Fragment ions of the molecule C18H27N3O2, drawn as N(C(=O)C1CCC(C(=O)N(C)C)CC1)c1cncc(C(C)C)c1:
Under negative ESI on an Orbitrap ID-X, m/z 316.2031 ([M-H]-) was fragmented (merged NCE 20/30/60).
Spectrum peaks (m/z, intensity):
strong (>30%): 135.092 316.203
medium (5-30%): 300.171
weak (<5%): 93.045 109.065 119.061
